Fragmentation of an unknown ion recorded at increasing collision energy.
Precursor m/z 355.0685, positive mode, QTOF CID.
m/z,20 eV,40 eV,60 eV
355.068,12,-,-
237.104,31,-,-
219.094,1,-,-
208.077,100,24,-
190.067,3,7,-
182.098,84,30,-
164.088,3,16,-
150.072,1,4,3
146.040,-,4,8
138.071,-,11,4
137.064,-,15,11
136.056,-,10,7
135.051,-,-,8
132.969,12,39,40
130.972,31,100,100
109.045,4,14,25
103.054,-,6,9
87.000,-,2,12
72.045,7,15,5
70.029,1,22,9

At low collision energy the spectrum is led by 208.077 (C11H11FNO2+); at high energy, 130.972 (C5H4ClS+) takes over.
ADDUCT	[M+H]+
FORMULA	C16H16ClFN2O2S
SMILES	O=C(NCc1ccc(Cl)s1)N1CCOC(c2ccc(F)cc2)C1
